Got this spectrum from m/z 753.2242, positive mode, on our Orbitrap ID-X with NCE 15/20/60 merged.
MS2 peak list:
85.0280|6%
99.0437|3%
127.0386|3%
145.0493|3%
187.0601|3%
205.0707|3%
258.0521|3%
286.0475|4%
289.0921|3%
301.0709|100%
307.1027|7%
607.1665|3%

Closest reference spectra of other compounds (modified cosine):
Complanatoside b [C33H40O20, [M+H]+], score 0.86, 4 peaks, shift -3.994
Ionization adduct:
[M+H]+
Calc. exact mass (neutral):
752.2164
Which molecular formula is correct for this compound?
C34H40O19
Which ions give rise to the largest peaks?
607.1665 C28H31O15+; 307.1027 C12H19O9+; 301.0709 C16H13O6+; 286.0475 C15H10O6+; 205.0707 C8H13O6+; 145.0493 C6H9O4+; 99.0437 C5H7O2+; 85.0280 C4H5O2+
Neutral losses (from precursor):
C6H10O4 (an anhydro-deoxyhexose) to 607.1665
Rings/DBs:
15
Compound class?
Flavonoids / Flavonoid glycosides
Elucidated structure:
C(OC(=O)CC(C)(O)CC(=O)O)C1OC(Oc2c(-c3ccc(O)cc3)oc3cc(OC)cc(O)c3c2=O)C(O)C(O)C1OC1OC(C)C(O)C(O)C1O
